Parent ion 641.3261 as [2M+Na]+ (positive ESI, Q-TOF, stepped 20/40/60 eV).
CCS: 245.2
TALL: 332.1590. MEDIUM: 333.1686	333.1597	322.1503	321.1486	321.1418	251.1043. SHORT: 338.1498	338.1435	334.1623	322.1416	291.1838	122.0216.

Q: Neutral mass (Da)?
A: 309.1689
Q: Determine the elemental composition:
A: C15H23N3O4
Q: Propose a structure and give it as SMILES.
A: O(C)CC1CN(C(=O)c2cc(C(N)=O)cn2C)CC(C)(C)O1
